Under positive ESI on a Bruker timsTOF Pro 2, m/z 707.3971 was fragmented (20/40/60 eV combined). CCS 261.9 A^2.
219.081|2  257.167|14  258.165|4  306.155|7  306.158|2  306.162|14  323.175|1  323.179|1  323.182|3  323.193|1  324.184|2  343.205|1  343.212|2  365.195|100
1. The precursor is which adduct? [2M+Na]+
2. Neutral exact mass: 342.2056
3. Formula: C19H26N4O2
4. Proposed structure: Cc1nc(CC2CCCN(CC(=O)NCc3ccccc3C)C2)no1
